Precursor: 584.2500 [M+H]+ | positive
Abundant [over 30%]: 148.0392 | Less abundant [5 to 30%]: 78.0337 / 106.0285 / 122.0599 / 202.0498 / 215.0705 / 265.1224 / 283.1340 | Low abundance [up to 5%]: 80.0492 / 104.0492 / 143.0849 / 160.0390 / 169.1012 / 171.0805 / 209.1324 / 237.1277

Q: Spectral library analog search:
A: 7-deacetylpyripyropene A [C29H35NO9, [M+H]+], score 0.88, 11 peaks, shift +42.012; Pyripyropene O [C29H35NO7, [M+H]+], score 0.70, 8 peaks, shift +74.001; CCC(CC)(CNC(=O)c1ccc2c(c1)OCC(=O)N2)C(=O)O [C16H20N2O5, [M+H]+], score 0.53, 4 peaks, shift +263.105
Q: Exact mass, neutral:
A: 583.2417
Q: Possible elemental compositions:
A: C28H37F3N3O5P (+0.7 ppm), C33H31F6N3 (+0.9 ppm), C31H37NO10 (+1.7 ppm), C23H42ClN5O8S (-2.6 ppm); 241 CHNOPSFCl formulas within 5 ppm
Q: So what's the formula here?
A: C31H37NO10
Q: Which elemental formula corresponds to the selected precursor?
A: C31H38NO10+
Q: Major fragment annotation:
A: 202.0498 C11H8NO3+; 160.0390 C9H6NO2+; 80.0492 C5H6N+; 78.0337 C5H4N+
Q: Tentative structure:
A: CC(=O)OCC1(C)C(OC(C)=O)CCC2(C)C1CC(OC(C)=O)C1(C)Oc3cc(-c4cccnc4)oc(=O)c3C(O)C21
Q: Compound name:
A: Pyripyropene A
Q: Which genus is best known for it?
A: Aspergillus
Q: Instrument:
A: Orbitrap ID-X
Q: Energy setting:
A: NCE 60%
